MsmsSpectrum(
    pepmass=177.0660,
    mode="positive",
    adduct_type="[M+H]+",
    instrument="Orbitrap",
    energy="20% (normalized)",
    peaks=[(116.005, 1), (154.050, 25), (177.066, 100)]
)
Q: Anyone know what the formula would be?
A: C9H8N2O2
Q: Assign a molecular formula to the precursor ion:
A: C9H9N2O2+
